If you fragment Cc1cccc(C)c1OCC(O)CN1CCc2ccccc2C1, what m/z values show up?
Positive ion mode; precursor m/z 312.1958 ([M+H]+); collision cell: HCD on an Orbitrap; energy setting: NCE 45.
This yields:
strong (>30%): 132.0804 [C9H10N+] 146.0961 [C10H12N+]
medium (5-30%): 44.0494 [C2H6N+] 86.0597 [C4H8NO+] 117.0696 [C9H9+] 119.0852 [C9H11+] 172.1119 [C12H14N+] 174.1276 [C12H16N+] 190.1223 [C12H16NO+] 312.1957 [C20H26NO2+]
weak (<5%): 105.0695 [C8H9+] 158.0962 [C11H12N+]
